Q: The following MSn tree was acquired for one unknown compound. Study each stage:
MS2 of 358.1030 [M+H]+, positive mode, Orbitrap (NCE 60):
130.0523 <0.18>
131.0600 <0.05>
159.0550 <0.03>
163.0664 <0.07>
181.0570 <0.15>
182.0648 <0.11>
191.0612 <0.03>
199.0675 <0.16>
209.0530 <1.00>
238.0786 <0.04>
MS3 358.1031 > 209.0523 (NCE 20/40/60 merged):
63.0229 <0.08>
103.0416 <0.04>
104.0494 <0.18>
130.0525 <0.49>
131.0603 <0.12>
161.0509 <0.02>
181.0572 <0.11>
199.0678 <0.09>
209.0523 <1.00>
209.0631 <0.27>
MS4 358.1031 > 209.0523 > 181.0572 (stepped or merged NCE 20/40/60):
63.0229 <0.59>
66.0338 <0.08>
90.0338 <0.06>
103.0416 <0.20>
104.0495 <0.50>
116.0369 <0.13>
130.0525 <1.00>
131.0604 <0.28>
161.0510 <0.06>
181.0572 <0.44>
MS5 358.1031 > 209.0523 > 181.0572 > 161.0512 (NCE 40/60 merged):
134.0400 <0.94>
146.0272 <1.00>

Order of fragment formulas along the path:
C15H18F2N3O3S+ -(C5H11NO2S)-> C10H7F2N2O+ -(CO)-> C9H7F2N2+ -(FH)-> C9H6FN2+
Which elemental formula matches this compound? C15H17F2N3O3S. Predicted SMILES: Cn1c(C(F)F)nc2cc(C(=O)N3CCCS(=O)(=O)CC3)ccc21.
